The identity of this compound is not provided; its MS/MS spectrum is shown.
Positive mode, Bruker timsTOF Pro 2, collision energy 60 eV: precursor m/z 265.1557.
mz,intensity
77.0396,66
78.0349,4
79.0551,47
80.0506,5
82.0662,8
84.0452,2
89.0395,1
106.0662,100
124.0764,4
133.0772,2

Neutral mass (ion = [M+H]+): 265.1557 - 1.0073 = 264.1484 Da.
A 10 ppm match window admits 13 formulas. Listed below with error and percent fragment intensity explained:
C7H20N8OS +1.3 ppm, 28%
C14H20N2O3 +3.9 ppm, 100%
C12H17FN6 -5.5 ppm, 100%
C8H21N6O2P +7.8 ppm, 28%
C7H17FN8O2 +9.7 ppm, 28%
Coverage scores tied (C14H20N2O3, C12H17FN6); formula set to C14H20N2O3 (+3.9 ppm, RDBE 6).
Key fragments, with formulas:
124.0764 C7H10NO+, loss of C7H11NO2
106.0662 C7H8N+, loss of C7H13NO3
82.0662 C5H8N+, loss of C9H13NO3
80.0506 C5H6N+, loss of C9H15NO3
79.0551 C6H7+, loss of C8H14N2O3
78.0349 C5H4N+, loss of C9H17NO3
77.0396 C6H5+, loss of C8H16N2O3
Parts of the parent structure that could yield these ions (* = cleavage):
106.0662 *c1cc(CC)ccn1
80.0506 *c1ccnc(*)c1
78.0349 *c1ccnc(*)c1
Result: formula C14H20N2O3, SMILES C1(OC)CC(CO)N(C(=O)c2cc(CC)ccn2)C1
